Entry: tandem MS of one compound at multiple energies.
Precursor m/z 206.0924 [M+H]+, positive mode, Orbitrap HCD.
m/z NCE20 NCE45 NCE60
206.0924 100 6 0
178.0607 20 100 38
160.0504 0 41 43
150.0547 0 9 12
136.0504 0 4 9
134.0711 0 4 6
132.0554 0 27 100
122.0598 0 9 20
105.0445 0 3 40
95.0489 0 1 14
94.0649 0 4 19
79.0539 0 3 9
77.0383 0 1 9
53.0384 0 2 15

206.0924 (C10H12N3O2+) rules the low-energy spectrum, and 132.0554 (C7H6N3+) rules the high-energy one.
Question: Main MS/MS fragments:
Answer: 178.0607 C8H8N3O2+, 160.0504 C8H6N3O+, 132.0554 C7H6N3+
Question: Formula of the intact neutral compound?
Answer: C10H11N3O2
Question: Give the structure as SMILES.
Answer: c12cnn(CC)c1nc(C)c(C(=O)O)c2
